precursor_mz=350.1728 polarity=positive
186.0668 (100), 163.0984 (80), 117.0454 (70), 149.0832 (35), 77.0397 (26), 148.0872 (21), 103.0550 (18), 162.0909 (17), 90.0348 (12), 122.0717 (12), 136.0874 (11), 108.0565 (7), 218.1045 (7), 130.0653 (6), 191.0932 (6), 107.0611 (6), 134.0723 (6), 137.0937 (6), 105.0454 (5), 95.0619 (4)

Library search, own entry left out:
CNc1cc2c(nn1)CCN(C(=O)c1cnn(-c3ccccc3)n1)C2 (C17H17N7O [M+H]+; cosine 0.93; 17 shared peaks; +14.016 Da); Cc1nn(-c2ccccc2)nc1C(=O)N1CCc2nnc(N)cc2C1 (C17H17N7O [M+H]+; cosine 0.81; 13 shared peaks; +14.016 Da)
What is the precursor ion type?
[M+H]+
Neutral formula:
C18H19N7O
Annotate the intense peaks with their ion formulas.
186.0668 C10H8N3O+; 163.0984 C8H11N4+; 149.0832 C7H9N4+; 148.0872 C8H10N3+; 122.0717 C6H8N3+; 117.0454 C7H5N2+; 90.0348 C6H4N+; 77.0397 C6H5+
Connectivity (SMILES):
CNc1cc2c(nn1)CCN(C(=O)c1nn(-c3ccccc3)nc1C)C2
MS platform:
Bruker timsTOF Pro 2
Collision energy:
60 eV
Collision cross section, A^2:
192.6
